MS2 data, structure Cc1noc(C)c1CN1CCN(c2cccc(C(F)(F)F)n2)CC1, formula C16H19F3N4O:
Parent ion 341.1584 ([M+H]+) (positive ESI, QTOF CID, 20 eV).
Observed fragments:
110.061  100; 232.106  29; 341.159  18; 230.091  15; 68.050  5
CCS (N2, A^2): 176.0
